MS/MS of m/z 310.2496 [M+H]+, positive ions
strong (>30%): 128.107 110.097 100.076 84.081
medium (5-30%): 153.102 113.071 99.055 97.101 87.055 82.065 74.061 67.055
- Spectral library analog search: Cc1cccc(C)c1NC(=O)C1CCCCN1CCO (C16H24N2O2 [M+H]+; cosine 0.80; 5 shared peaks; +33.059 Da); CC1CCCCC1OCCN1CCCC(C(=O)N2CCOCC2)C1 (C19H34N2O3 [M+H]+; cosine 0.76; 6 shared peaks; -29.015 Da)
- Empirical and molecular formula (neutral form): C17H31N3O2
- For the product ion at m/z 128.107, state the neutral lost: C10H18N2O
- Which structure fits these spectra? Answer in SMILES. O=C1NCCN1C1CCCN(CCOC2CCCCCC2)C1
- What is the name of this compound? 1-{1-[2-(cycloheptyloxy)ethyl]piperidin-3-yl}imidazolidin-2-one
- Instrument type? Bruker timsTOF Pro 2
- Which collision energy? 60 eV
- CCS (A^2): 176.9
